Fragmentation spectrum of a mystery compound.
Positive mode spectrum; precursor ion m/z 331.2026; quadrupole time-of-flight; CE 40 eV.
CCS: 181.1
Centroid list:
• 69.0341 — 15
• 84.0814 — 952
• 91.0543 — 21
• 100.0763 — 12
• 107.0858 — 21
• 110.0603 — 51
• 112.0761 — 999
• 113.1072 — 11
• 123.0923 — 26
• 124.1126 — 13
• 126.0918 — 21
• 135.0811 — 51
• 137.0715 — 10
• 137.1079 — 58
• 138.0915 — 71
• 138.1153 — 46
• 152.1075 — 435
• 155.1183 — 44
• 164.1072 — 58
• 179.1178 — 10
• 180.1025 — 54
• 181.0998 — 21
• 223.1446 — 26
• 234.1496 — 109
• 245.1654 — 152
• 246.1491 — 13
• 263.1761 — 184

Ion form [M+H]+; neutral M computed as 331.2026 - 1.0073 = 330.1953.
How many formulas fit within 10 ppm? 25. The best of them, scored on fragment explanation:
C19H26N2O3 +3.0 ppm, 99%
C14H27ClN6O +5.6 ppm, 99%
C13H27N6O2P +6.1 ppm, 99%
Parsimony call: C19H26N2O3 (+3.0 ppm, RDBE 8) beats C14H27ClN6O, which covers the fragments equally but needs more heteroatom kinds.
Subformula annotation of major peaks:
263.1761 C15H23N2O2+, loss of C4H4O
245.1654 C15H21N2O+, loss of C4H6O2
234.1496 C14H20NO2+, loss of C5H7NO
164.1072 C10H14NO+, loss of C9H13NO2
152.1075 C9H14NO+, loss of C10H13NO2
138.0915 C8H12NO+, loss of C11H15NO2
137.1079 C8H13N2+, loss of C11H14O3
112.0761 C6H10NO+, loss of C13H17NO2
84.0814 C5H10N+, loss of C14H17NO3; tetrahydropyridinium (piperidine type)
Substructure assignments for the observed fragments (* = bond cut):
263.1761 *N1CCCC(C(=O)NCCOc2ccc(C)cc2)C1
152.1075 *C1CCCN(C(=O)C2CC2)C1
138.0915 *CCCN(C*)C(=O)C1CC1
84.0814 *C1CCCN(*)C1
The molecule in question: 1-cyclopropanecarbonyl-N-[2-(4-methylphenoxy)ethyl]piperidine-3-carboxamide (C19H26N2O3), SMILES Cc1ccc(OCCNC(=O)C2CCCN(C(=O)C3CC3)C2)cc1.
Because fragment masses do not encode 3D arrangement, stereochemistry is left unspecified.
